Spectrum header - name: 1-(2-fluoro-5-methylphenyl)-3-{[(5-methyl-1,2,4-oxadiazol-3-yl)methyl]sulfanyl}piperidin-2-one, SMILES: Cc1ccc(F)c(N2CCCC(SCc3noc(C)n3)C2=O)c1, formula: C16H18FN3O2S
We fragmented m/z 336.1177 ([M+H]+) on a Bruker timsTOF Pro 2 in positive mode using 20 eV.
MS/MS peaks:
m/e | rel_int | assignment
---: | ---: | ---:
99.0560 | 23 | C4H7N2O+
206.0982 | 8 | C12H13FNO+
207.1061 | 24 | C12H14FNO+
210.0753 | 49 | C11H13FNS+
238.0705 | 100 | C12H13FNOS+
252.0859 | 10 | C13H15FNOS+
277.0818 | 17 | C14H14FN2OS+
336.1185 | 90 | C16H19FN3O2S+
